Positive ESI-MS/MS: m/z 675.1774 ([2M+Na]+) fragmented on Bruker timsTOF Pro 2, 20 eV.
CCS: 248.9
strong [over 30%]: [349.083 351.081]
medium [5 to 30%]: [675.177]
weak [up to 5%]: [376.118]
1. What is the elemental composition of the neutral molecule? C17H15ClN4O
2. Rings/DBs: 12
